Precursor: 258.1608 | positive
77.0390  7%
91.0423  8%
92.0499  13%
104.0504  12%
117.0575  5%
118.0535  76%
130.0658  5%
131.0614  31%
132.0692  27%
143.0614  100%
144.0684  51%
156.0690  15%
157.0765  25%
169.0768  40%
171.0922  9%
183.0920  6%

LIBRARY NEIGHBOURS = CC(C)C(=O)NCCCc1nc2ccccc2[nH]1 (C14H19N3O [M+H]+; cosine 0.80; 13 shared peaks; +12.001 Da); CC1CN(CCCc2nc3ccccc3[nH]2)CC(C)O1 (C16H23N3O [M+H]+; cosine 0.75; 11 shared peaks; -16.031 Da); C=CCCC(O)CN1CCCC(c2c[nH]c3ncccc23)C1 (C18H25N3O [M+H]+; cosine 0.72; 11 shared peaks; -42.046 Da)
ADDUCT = [M+H]+
FORMULA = C15H19N3O
FRAGMENTS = 169.0768 C11H9N2+; 157.0765 C10H9N2+; 156.0690 C10H8N2+; 144.0684 C9H8N2+; 143.0614 C9H7N2+; 132.0692 C8H8N2+; 131.0614 C8H7N2+; 118.0535 C7H6N2+
SMILES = C=CCn1c(CCNC(=O)CC)nc2ccccc21
INSTRUMENT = Bruker timsTOF Pro 2
COLLISION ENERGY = 60 eV
CCS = 158.8
